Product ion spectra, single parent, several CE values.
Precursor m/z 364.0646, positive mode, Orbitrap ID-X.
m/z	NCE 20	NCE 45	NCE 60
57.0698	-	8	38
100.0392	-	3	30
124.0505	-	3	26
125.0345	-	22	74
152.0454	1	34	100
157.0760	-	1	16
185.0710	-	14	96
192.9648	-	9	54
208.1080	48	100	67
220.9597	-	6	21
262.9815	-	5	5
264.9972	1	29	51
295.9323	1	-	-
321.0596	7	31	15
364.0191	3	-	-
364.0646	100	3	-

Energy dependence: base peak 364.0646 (C16H19BrN3O2+) at low CE -> 152.0454 (C6H6N3O2+) at high CE.
{"adduct": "[M+H]+", "fragments": "321.0596 C15H18BrN2O+, 264.9972 C11H10BrN2O+, 220.9597 C10H6BrO+, 208.1080 C10H14N3O2+, 192.9648 C9H6Br+, 185.0710 C11H9N2O+, 157.0760 C10H9N2+, 152.0454 C6H6N3O2+", "formula": "C16H18BrN3O2", "smiles": "CC(C)CN1CC2=C(C1=O)C(c1ccc(Br)cc1)NC(=O)N2"}
